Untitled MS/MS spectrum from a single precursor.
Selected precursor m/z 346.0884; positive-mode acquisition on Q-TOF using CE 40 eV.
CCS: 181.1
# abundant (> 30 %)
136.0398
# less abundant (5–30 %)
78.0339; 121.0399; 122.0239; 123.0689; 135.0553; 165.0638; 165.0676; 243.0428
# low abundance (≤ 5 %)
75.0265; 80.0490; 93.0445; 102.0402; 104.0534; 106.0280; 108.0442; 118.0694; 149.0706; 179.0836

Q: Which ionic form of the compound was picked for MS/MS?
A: [M+H]+
Q: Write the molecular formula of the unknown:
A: C13H19N3O4S2
Q: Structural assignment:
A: COc1ncccc1C(=O)NCCS(=O)(=O)N1CCSCC1
